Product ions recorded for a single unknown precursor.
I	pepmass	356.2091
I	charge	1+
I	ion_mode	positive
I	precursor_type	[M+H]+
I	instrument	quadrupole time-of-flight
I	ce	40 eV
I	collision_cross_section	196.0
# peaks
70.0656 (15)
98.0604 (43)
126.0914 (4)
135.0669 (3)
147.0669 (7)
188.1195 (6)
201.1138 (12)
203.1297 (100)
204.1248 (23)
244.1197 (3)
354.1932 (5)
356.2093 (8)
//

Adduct [M+H]+ -> M = 356.2091 - 1.0073 = 355.2018 Da
Accurate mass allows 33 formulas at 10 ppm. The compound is C19H25N5O2 (+2.8 ppm, 10 rings plus double bonds).
Breaking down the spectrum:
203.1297 C11H15N4+, loss of C8H11NO2
201.1138 C11H13N4+, loss of C8H13NO2
147.0669 C7H7N4+, loss of C12H19NO2
98.0604 C5H8NO+, loss of C14H18N4O
70.0656 C4H8N+, loss of C15H18N4O2; pyrrolinium (proline/pyrrolidine immonium)
Assign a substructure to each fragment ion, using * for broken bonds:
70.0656 *C1CCN(*)C1
Match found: C19H25N5O2 / c1(C2CCN(C(=O)CC)C2)nc(-c2ccc(N3CCCCC3)nc2)no1
